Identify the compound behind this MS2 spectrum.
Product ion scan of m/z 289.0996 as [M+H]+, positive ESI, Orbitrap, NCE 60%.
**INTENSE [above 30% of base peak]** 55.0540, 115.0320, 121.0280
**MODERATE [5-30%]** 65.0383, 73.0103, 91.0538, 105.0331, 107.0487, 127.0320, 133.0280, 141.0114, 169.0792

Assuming [M+H]+, subtracting the adduct gives 289.0996 - 1.0073 = 288.0923 Da for the neutral.
Filtering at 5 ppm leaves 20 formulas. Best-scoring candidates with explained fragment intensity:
C10H17ClN6S -0.2 ppm, 71%
C8H13FN8OS +2.1 ppm, 75%
C15H16N2O2S -3.2 ppm, 100%
The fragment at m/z 121.0280 argues against C8H13FN8OS, since only C15H16N2O2S gives a fit, namely C7H5O2+.
Highest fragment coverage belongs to C15H16N2O2S, which deviates by -3.2 ppm and has RDBE 9.
Assigned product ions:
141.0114 C5H5N2OS+, loss of C10H12O
121.0280 C7H5O2+, loss of C8H12N2S
115.0320 C4H7N2S+, loss of C11H10O2
91.0538 C7H7+, loss of C8H10N2O2S
55.0540 C4H7+, loss of C11H10N2O2S
Substructures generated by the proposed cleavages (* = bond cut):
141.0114 *C(=O)Nc1ncc(C)s1
121.0280 *Oc1ccccc1C(*)=O
115.0320 *Nc1ncc(C)s1
55.0540 *CC1CC1
All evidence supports C15H16N2O2S with the connectivity Cc1cnc(NC(=O)c2ccccc2OCC2CC2)s1.
